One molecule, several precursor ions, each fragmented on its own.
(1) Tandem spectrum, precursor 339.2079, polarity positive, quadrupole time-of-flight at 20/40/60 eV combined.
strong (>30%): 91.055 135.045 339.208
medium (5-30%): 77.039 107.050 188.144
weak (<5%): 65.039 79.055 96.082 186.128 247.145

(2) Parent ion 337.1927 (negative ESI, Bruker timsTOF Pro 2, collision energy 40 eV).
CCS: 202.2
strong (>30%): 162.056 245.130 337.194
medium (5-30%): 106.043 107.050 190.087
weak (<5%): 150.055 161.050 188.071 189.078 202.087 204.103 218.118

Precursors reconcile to 338.2006 from 339.2079 as [M+H]+, 338.2000 from 337.1927 as [M-H]-.
Q: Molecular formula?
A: C21H26N2O2
Q: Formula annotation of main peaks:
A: from the [M+H]+ precursor, 188.144 C13H18N+; 135.045 C8H7O2+; 107.050 C7H7O+; 91.055 C7H7+; 77.039 C6H5+
Q: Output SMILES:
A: Cc1ccc(C(=O)NCC2CCN(Cc3ccccc3)CC2)cc1O
